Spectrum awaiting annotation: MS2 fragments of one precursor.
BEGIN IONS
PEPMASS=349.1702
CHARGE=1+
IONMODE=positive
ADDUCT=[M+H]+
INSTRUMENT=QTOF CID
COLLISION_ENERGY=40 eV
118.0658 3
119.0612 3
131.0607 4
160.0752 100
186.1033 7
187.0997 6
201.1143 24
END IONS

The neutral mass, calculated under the [M+H]+ assumption, is 349.1702 - 1.0073 = 348.1629 Da.
formula_candidates=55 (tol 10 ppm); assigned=C17H24N4O2S; error=+2.7 ppm; rdbe=8
Sub-formulas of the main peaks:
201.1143 C11H13N4+, loss of C6H12O2S
186.1033 C11H12N3+, loss of C6H13NO2S
Structure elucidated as CC(C)n1cnnc1-c1ccccc1NS(=O)(=O)CC1CCCC1; its formula is C17H24N4O2S.
